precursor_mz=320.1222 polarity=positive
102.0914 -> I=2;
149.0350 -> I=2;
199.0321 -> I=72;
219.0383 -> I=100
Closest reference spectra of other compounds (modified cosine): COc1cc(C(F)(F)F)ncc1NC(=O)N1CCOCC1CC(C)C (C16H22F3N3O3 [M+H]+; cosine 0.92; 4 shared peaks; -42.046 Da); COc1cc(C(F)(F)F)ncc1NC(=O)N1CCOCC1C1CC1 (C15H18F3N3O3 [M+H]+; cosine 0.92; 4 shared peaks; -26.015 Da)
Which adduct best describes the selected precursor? [M+H]+
Which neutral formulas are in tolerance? C13H16F3N3O3 (+1.7 ppm), C10H18ClN7O3 (-3.3 ppm), C11H21N5O2S2 (+3.9 ppm), C21H15F2N (-7.3 ppm), C12H22N3O3PS (+9.3 ppm); 47 CHNOPSFCl formulas within 10 ppm
MolecularFormula: C13H16F3N3O3
What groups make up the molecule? methoxy, urea, pyridine, morpholine, trifluoromethyl
Compound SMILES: O1CCN(C(=O)Nc2cnc(C(F)(F)F)cc2OC)C(C)C1
MS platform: Bruker timsTOF Pro 2
Energy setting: 40 eV
Collision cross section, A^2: 172.6
